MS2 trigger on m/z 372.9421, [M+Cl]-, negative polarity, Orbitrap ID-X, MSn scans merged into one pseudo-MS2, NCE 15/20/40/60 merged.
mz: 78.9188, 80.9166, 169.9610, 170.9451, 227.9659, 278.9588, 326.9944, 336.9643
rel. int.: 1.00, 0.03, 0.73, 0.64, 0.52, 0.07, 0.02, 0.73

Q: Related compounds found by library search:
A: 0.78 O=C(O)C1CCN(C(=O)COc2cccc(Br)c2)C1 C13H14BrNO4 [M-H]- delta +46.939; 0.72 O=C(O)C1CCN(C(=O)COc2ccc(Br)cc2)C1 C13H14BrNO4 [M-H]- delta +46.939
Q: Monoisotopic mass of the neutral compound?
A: 337.9725
Q: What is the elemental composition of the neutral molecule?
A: C13H11BrN2O2S
Q: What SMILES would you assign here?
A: O=C(COc1cccc(Br)c1)NN=Cc1cccs1
